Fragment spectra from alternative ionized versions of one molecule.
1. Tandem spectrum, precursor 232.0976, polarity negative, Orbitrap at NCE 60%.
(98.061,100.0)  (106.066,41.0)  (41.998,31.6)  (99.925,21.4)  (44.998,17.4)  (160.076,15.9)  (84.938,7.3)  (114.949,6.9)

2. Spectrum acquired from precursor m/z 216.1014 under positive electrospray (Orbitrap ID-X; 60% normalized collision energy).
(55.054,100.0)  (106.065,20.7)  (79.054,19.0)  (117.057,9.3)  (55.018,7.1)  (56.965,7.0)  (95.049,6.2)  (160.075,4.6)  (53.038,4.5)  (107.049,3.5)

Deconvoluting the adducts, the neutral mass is 233.1049 from 232.0976 as [M-H]-, 233.1047 from 216.1014 as [M+H-H2O]+.
1. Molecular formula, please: C13H15NO3
2. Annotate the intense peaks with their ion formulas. from the [M-H]- precursor, 106.066 C7H8N-, 98.061 C5H8NO-, 44.998 CHO2-, 41.998 CNO-
3. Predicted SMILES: Cc1ccc(NC(=O)C2CCC2)cc1C(=O)O
